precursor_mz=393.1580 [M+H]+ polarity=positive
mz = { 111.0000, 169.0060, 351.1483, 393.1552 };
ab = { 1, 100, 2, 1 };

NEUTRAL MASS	392.1503
CANDIDATE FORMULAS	C20H25ClN2O4 (+1.1 ppm), C17H26ClF5O2 (-8.7 ppm), C15H29N4O2PS2 (+9.6 ppm); 136 CHNOPSFCl formulas within 10 ppm
FORMULA	C20H25ClN2O4
PRECURSOR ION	C20H26ClN2O4+
FRAGMENTS	169.0060 C8H6ClO2+
GROUPS	amide, methoxy, benzene ring, piperidine, pyrrolidine, aryl chloride
SMILES	Clc1ccc(C(=O)N2CCC3(CC2)CN(C(C)=O)C2COCC23)c(OC)c1
INSTRUMENT	Bruker timsTOF Pro 2
COLLISION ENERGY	40 eV
CCS	192.9
